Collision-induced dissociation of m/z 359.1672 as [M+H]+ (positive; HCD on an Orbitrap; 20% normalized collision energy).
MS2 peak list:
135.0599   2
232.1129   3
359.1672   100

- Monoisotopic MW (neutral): 358.1605
- Formulas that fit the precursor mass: C13H30N2O5S2 (+0.9 ppm), C19H20F2N4O (-1.7 ppm), C15H27N4O2PS (+1.9 ppm), C11H22ClF3N8 (-2.5 ppm), C15H32Cl2N2OS (-3.7 ppm); 34 CHNOPSFCl formulas within 5 ppm
- Write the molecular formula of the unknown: C19H20F2N4O
- Compound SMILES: Cc1ncnc(N2CCN(C(=O)C3(c4ccc(F)cc4)CC3)CC2)c1F
